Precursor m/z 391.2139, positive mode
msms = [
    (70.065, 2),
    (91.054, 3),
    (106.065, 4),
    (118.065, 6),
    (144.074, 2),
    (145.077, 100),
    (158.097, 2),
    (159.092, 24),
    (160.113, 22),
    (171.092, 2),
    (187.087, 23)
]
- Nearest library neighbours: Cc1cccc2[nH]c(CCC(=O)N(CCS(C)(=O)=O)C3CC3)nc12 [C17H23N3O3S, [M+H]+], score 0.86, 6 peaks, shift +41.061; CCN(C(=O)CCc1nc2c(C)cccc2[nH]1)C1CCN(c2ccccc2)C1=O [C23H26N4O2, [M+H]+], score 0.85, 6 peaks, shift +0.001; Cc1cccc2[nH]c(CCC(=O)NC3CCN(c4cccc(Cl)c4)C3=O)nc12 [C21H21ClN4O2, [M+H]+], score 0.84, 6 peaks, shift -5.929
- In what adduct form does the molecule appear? [M+H]+
- Formulas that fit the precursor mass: C23H26N4O2 (+2.7 ppm), C19H31FO7 (+3.2 ppm), C12H28F2N6O6 (+7.1 ppm); 74 CHNOPSFCl formulas within 10 ppm
- Deduce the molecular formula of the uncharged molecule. C23H26N4O2
- Give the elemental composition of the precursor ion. C23H27N4O2+
- Elucidated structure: Cc1ccc(N2CCCC(NC(=O)CCc3nc4c(C)cccc4[nH]3)C2=O)cc1
- MS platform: Bruker timsTOF Pro 2
- Which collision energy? 60 eV
- CCS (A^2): 193.2
